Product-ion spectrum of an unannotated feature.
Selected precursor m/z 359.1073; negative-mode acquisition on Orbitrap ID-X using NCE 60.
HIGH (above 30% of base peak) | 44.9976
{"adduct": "[M+HCOO]-", "neutral_mass": "314.1089", "precursor_ion": "C18H19N2O4S-", "formula": "C17H18N2O2S", "rdbe": "10", "groups": "urea; benzene ring; furan; thiophene", "smiles": "CC(Cc1cc2ccccc2o1)NC(=O)NCc1cccs1"}
